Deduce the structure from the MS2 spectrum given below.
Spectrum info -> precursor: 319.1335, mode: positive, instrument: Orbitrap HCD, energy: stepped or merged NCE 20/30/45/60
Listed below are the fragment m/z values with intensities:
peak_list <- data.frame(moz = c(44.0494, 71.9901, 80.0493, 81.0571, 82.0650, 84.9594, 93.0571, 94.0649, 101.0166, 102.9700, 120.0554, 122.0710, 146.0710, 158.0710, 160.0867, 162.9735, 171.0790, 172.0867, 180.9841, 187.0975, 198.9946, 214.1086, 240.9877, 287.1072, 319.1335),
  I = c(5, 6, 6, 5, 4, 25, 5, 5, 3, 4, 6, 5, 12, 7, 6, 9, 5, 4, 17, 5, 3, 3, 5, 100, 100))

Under [M+H]+, neutral M equals 319.1335 - 1.0073 = 318.1262 Da.
Only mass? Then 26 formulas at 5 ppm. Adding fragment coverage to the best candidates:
C14H18N6OS -0.2 ppm, 77%
C8H17F3N6O4 -0.4 ppm, 49%
C14H24ClN2O2P -0.5 ppm, 52%
C15H24Cl2N2O -1.1 ppm, 51%
C11H19FN6O2S -3.8 ppm, 66%
C14H18N6OS is favoured by the fragmentation data (-0.2 ppm; RDBE 9).
Top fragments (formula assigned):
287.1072 C13H15N6S+, loss of methanol (CH4O)
160.0867 C9H10N3+, loss of C5H9N3OS
158.0710 C9H8N3+, loss of C5H11N3OS
146.0710 C8H8N3+, loss of C6H11N3OS
120.0554 C6H6N3+, loss of C8H13N3OS
94.0649 C6H8N+, loss of C8H11N5OS
80.0493 C5H6N+, loss of C9H13N5OS
Annotation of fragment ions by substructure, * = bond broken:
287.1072 *Cc1nsc(N2CC3CN(c4cnccn4)CC3C2)n1
146.0710 *C1CN(c2cnccn2)CC1*
120.0554 *CN(C*)c1cnccn1
Formula C14H18N6OS - structure COCc1nsc(N2CC3CN(c4cnccn4)CC3C2)n1.
